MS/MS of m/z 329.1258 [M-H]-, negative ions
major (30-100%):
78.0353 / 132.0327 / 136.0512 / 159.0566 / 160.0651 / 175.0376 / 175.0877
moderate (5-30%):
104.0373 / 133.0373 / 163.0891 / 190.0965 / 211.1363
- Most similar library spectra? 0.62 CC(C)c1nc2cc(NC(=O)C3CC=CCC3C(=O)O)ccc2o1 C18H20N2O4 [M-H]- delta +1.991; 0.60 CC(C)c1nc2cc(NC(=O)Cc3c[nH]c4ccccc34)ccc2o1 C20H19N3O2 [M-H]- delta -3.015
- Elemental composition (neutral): C16H18N4O4
- Please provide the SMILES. CC(C)C(NC(=O)c1ccnc(C(=O)O)c1)c1nc(C2CC2)no1
- Instrument: Bruker timsTOF Pro 2
- CE: 40 eV
- Collision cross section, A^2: 183.4
